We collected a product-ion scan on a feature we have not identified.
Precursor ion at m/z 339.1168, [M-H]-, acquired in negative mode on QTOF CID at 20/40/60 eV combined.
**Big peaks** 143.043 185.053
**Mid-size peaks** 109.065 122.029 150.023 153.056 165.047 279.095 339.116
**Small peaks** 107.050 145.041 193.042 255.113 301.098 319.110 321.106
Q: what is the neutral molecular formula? C16H18F2N2O4. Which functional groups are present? carboxylic acid, amide, benzene ring, aryl fluoride. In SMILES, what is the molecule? c1(F)cc(F)c(NC(C)=O)cc1NC(=O)CC1(C(=O)O)CCCC1.
